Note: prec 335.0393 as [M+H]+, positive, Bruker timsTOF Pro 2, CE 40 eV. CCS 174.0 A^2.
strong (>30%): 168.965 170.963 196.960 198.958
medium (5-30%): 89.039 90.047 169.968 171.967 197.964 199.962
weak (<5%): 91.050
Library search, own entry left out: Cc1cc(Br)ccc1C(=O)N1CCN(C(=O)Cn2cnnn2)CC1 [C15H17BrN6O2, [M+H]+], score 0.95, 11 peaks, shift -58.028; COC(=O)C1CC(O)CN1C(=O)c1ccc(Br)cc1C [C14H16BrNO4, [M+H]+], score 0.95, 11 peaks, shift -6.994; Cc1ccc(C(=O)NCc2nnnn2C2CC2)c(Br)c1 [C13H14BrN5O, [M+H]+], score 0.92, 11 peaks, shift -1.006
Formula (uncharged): C15H15BrN2O2
Which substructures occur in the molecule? amide; benzene ring; aryl bromide
Molecular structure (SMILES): c1(C(=O)Nc2c(C)noc2C2CC2)cccc(Br)c1C
